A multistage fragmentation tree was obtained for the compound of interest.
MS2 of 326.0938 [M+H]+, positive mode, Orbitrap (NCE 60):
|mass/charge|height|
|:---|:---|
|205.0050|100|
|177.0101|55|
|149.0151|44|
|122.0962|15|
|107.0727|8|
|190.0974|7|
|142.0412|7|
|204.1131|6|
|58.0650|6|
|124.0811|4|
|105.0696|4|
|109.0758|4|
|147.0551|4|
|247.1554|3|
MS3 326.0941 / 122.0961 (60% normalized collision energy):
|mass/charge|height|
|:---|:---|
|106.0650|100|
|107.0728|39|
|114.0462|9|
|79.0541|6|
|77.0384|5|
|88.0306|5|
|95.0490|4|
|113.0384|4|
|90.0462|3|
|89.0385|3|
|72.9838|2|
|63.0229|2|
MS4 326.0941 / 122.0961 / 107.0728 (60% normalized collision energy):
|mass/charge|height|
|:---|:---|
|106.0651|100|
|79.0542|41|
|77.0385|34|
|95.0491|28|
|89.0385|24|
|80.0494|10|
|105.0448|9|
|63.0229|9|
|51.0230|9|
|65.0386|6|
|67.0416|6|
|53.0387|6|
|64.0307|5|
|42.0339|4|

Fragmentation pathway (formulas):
C19H17ClNO2+, minus C11H5ClO2 gives C8H12N+, minus CH3 gives C7H9N+
Q: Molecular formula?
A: C19H16ClNO2
Q: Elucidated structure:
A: Cc1cccc(C)c1NC(=O)C1=Cc2cc(Cl)ccc2OC=C1
